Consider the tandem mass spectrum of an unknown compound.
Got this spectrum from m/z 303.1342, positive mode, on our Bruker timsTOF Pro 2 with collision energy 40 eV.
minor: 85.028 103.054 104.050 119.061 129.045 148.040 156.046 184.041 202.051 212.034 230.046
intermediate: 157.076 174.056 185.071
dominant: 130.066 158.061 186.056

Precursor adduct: [M+H]+
MolecularFormula: C16H18N2O4
Structure, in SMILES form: C12(C(=O)O)CCC(=O)N1c1ccccc1C(=O)N2CC(C)C
